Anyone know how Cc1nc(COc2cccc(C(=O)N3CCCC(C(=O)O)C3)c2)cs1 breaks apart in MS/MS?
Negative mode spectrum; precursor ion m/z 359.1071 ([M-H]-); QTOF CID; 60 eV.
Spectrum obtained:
92.0271:198[C6H4O-] 93.0349:653[C6H5O-] 136.0403:98[C7H6NO2-] 147.0310:23[C8H5NO2-] 148.0408:736[C8H6NO2-] 162.0564:200[C9H8NO2-] 202.0879:106[C12H12NO2-] 204.1034:999[C12H14NO2-]
CCS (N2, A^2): 185.1
